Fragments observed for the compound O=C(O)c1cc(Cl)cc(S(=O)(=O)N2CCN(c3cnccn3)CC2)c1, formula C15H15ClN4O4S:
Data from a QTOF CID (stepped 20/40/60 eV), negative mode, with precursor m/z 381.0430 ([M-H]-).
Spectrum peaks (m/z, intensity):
DOMINANT, above 30% of base peak: [227.0614 [C8H11N4O2S-] 337.0539 [C14H14ClN4O2S-]]
INTERMEDIATE, 5-30%: [108.0571 [C5H6N3-] 381.0445 [C15H14ClN4O4S-] 163.0988 [C8H11N4-] 120.0563 [C6H6N3-]]
MINOR, below 5%: [310.0427 64.9704 [HO2S-] 301.0778 [C14H13N4O2S-] 173.9545]
